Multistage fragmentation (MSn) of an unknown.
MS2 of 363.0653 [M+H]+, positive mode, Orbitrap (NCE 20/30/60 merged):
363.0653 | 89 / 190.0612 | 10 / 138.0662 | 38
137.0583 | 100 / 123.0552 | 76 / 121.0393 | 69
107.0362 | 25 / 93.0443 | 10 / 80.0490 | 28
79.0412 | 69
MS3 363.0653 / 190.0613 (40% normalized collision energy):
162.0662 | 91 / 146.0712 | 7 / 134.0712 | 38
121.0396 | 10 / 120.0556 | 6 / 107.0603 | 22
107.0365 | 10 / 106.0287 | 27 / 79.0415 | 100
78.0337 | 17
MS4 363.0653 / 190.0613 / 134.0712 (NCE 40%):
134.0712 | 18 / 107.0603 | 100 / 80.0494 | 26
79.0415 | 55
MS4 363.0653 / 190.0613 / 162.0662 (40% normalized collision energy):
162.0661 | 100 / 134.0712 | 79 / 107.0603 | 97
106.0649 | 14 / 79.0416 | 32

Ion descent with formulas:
C16H13ClFN4O3+, minus C7H5ClFNO gives C9H8N3O2+, minus C2O2 gives C7H8N3+
C16H13ClFN4O3+, minus C7H5ClFNO gives C9H8N3O2+, minus CO gives C8H8N3O+
1. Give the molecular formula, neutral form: C16H12ClFN4O3
2. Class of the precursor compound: Pyrrolidines / Phenylpyrrolidines
3. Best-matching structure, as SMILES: O=C(NNC1CC(=O)N(c2ccc(F)c(Cl)c2)C1=O)c1ccncc1
4. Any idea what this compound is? N'-[1-(3-chloro-4-fluorophenyl)-2,5-dioxopyrrolidin-3-yl]pyridine-4-carbohydrazide
